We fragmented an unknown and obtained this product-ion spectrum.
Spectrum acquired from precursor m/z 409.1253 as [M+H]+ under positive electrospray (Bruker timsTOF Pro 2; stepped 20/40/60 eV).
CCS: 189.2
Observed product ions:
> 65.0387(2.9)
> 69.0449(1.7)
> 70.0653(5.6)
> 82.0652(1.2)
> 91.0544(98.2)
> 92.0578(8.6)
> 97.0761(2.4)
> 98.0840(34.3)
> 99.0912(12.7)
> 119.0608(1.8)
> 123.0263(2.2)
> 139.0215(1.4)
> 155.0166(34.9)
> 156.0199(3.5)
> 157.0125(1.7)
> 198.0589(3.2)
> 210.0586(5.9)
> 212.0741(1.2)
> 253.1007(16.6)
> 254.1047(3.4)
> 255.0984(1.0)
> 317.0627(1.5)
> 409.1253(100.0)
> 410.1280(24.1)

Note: [M+H]+ assumed; M = 409.1253 - 1.0073 = 408.1180 Da.
Mass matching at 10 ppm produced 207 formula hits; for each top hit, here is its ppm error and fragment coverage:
C17H18F2N6O2S +0.1 ppm, 91%
C19H24N2O4S2 +0.7 ppm, 91%
C15H20F3N4O4P +1.5 ppm, 91%
C13H17N10O4P +2.1 ppm, 91%
Fragments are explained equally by C19H24N2O4S2 and C13H17N10O4P; identified formula C19H24N2O4S2 (+0.7 ppm, RDBE 9).
Formulas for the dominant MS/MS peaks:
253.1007 C12H17N2O2S+, loss of C7H8O2S
210.0586 C10H12NO2S+, loss of C9H13NO2S
155.0166 C7H7O2S+, loss of C12H18N2O2S
98.0840 C5H10N2+, loss of C14H15O4S2
91.0544 C7H7+, loss of C12H18N2O4S2
Portions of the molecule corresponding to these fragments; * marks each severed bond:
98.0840 *N1CCCN(*)CC1
Correct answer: Cc1ccc(S(=O)(=O)N2CCCN(S(=O)(=O)c3ccc(C)cc3)CC2)cc1 with formula C19H24N2O4S2
